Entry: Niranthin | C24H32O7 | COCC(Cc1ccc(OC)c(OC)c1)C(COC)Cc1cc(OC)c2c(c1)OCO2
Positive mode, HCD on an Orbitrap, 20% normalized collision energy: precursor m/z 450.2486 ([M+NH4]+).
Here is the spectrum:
151.075 177 C9H11O2+
163.075 125 C10H11O2+
165.054 121 C9H9O3+
165.091 42 C10H13O2+
175.075 29 C11H11O2+
177.091 168 C11H13O2+
193.086 29 C11H13O3+
339.159 72 C21H23O4+
351.159 41 C22H23O4+
354.146 22 C21H22O5+
369.169 999 C22H25O5+
